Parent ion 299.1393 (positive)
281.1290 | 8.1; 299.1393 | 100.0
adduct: [M+H]+
neutral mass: 298.1317
candidate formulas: C17H18N2O3 (+0.9 ppm), C11H24Cl2N4O (-2.3 ppm), C12H19ClN6O (+3.8 ppm); 16 CHNOPSFCl formulas within 5 ppm
formula: C17H18N2O3
smiles: O=C(O)C1CCCCC1C(=O)Nc1cnc2ccccc2c1
instrument: Orbitrap ID-X
collision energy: 20% (normalized)
